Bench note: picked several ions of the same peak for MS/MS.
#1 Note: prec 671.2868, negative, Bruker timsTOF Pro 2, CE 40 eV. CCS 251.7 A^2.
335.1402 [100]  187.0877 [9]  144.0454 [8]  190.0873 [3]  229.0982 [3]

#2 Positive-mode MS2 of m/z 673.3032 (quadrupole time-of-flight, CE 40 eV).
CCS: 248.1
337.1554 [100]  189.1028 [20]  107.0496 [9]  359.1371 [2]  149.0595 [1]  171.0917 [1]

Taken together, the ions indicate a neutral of 336.1470 from 671.2868 as [2M-H]-, 336.1480 from 673.3032 as [2M+H]+.
FORMULA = C20H20N2O3
FRAGMENTS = from the [2M-H]- precursor, 335.1402 C20H19N2O3-; 190.0873 C11H12NO2-; 187.0877 C11H11N2O-; 144.0454 C9H6NO-
NAME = 3-{4-[3-(4-hydroxyphenyl)propanoyl]morpholin-2-yl}benzonitrile
SMILES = c1(C#N)cccc(C2CN(C(=O)CCc3ccc(O)cc3)CCO2)c1
